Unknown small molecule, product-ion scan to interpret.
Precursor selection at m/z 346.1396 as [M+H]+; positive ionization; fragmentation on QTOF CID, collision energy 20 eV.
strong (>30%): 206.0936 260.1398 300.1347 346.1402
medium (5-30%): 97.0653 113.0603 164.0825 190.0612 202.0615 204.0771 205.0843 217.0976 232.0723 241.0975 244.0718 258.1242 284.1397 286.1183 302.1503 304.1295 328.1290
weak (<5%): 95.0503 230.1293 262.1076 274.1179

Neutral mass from [M+H]+: 346.1396 - 1.0073 = 345.1323 Da.
At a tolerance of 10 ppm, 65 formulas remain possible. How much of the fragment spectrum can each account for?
C15H21F2N3O2S +0.2 ppm, 83%
C17H19N3O5 -0.4 ppm, 94%
C9H21ClFN7O4 -1.3 ppm, 85%
C10H19N9O3S -2.4 ppm, 78%
C10H16FN9O4 +4.0 ppm, 64%
Most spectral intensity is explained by C17H19N3O5; it sits at -0.4 ppm with RDBE 10.
The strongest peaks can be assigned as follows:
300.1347 C16H18N3O3+, loss of formic acid (or H2O + CO) (CH2O2)
260.1398 C14H18N3O2+, loss of C3H2O3
258.1242 C14H16N3O2+, loss of C3H4O3
206.0936 C10H12N3O2+, loss of C7H8O3
164.0825 C8H10N3O+, loss of C9H10O4
ID: OC(=O)C1(C(=O)Nc2ccc(OCc3noc(C)n3)cc2)CC1(C)C  FORMULA: C17H19N3O5
